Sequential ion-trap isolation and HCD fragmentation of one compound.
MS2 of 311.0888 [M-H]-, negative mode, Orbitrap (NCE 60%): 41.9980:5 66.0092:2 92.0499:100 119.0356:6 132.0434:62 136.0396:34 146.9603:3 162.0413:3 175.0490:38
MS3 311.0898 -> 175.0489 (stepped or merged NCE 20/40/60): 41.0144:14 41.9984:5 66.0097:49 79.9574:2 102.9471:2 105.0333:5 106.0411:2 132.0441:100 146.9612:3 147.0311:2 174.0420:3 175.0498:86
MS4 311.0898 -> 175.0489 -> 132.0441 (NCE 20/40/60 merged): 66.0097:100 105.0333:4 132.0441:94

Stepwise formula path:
C14H11N6O3- -(C7H6NO2)-> C7H5N5O- -(CHNO)-> C6H4N4-
FORMULA	C14H12N6O3
CLASS	Organoheterocyclic compounds / Pteridines and derivatives
SMILES	Nc1nc(=O)c2nc(CNc3ccc(C(=O)O)cc3)cnc2[nH]1
